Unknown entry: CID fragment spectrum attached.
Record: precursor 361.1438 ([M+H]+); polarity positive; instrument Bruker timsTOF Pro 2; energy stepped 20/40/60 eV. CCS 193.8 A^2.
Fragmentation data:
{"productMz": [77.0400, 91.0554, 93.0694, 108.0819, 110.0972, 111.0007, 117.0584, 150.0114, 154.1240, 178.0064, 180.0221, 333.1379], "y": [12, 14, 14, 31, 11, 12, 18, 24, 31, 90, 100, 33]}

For [M+H]+ the neutral molecule weighs 361.1438 - 1.0073 = 360.1365.
formula_candidates=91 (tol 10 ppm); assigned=C18H21ClN4O2; error=+3.4 ppm; rdbe=10
Subformula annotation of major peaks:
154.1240 C9H16NO+, loss of C9H6ClN3O
117.0584 C8H7N+, loss of C10H15ClN3O2
108.0819 C7H10N+, loss of C11H12ClN3O2
93.0694 C7H9+, loss of C11H13ClN4O2
91.0554 C7H7+, loss of C11H15ClN4O2
Bond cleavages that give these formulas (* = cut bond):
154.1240 *N1CCC2(CC(OCC)C2)C1
108.0819 *C1CC2(CCN(*)C2)C1
Confirmed: c1ccc(-n2cc(C(=O)N3CCC4(CC(OCC)C4)C3)nn2)cc1Cl (C18H21ClN4O2).
